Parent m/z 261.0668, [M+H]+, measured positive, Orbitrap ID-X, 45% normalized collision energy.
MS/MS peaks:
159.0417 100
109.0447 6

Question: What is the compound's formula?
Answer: C11H11F3N2S
Question: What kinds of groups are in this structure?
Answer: thioether, benzene ring, trifluoromethyl
Question: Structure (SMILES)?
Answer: c1cc(C(F)(F)F)ccc1CSC1=NCCN1
